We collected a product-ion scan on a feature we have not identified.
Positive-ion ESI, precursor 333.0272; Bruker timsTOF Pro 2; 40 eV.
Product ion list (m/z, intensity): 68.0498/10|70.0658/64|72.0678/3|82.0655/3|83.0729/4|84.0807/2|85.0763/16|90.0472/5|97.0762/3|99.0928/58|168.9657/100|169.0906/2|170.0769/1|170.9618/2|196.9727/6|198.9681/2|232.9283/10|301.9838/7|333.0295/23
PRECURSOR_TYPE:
[M+H]+
Molecular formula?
C12H17BrN2O2S
Connectivity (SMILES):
Cc1ccc(Br)cc1S(=O)(=O)N(C)C1CCNC1
What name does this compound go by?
5-bromo-N,2-dimethyl-N-(pyrrolidin-3-yl)benzene-1-sulfonamide
